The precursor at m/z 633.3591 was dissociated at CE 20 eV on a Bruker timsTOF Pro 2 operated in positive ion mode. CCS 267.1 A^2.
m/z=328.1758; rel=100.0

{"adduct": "[2M+Na]+", "neutral_mass": "305.1852", "formula": "C15H23N5O2"}
